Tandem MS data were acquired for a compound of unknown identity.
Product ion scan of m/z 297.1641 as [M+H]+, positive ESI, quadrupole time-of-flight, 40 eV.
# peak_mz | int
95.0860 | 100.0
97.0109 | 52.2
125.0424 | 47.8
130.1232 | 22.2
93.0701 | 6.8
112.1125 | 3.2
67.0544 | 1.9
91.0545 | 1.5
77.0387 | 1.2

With [M+H]+ as the ion type, we get M = 297.1641 - 1.0073 = 296.1568.
Formula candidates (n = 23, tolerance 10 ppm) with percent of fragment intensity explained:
C15H24N2O2S +3.3 ppm, 100%
C8H21FN8OS +8.5 ppm, 99%
C10H22F2N6S -8.9 ppm, 99%
Although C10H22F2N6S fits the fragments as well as C15H24N2O2S does, the formula is C15H24N2O2S (+3.3 ppm, RDBE 5).
Formulas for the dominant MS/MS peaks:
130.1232 C7H16NO+, loss of C8H9NOS
125.0424 C7H9S+, loss of C8H16N2O2
97.0109 C5H5S+, loss of C10H20N2O2
95.0860 C7H11+, loss of C8H14N2O2S
93.0701 C7H9+, loss of C8H16N2O2S
The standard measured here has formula C15H24N2O2S and structure CC(CNC(=O)NC1CCCCC1CO)c1ccsc1.
